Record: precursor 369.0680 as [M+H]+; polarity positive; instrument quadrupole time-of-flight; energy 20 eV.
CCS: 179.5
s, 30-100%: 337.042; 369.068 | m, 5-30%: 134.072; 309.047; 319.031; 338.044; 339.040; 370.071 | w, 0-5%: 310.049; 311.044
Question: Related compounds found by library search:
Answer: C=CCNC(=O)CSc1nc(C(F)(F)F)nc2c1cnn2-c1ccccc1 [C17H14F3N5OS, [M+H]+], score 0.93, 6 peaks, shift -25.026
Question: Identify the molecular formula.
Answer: C13H17BrN6O2
Question: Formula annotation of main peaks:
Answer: 337.042 C12H14BrN6O+, 319.031 C12H12BrN6+, 309.047 C11H14BrN6+, 134.072 C7H8N3+
Question: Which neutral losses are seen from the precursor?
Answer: CH4O (methanol) to 337.042
Question: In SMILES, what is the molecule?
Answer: COCc1nc2n(n1)CC(NC(=O)Cn1cc(Br)cn1)CC2
Question: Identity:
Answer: 2-(4-bromo-1H-pyrazol-1-yl)-N-[2-(methoxymethyl)-5H,6H,7H,8H-[1,2,4]triazolo[1,5-a]pyridin-6-yl]acetamide
